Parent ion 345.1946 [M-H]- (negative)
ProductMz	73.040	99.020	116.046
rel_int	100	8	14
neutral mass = 346.2005
candidate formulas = C12H28F2N4O5 (-2.6 ppm), C18H26N4O3 (+4.0 ppm), C15H30N4O3S (-5.7 ppm); 28 CHNOPSFCl formulas within 10 ppm
formula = C18H26N4O3
fragments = 116.046 C3H6N3O2-; 99.020 C3H3N2O2-; 73.040 C2H5N2O-
smiles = O=C(NCC1(c2ccccc2C)CCCCC1)NC(C(N)=O)C(N)=O
instrument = Bruker timsTOF Pro 2
collision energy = 40 eV
ccs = 194.7
